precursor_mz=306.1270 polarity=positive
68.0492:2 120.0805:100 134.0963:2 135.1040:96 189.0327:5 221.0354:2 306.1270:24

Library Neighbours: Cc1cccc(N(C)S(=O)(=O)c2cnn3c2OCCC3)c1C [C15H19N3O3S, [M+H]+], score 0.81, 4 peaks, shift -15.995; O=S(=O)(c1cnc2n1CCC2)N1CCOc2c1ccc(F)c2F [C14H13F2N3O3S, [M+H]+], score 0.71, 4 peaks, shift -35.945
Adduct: [M+H]+
Neutral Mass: 305.1198
Candidate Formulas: C15H19N3O2S (-0.2 ppm), C10H22F3N3S2 (-3.3 ppm), C9H22Cl2FN5O (+3.9 ppm), C17H20ClNO2 (+4.8 ppm); 22 CHNOPSFCl formulas within 5 ppm
Formula: C15H19N3O2S
Groups: aniline nitrogen, sulfonamide, benzene ring, imidazole
Smiles: C1CCn2c(S(=O)(=O)Nc3c(C)cccc3CC)cnc21
Instrument: Orbitrap ID-X
Collision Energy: merged NCE 20/30/60
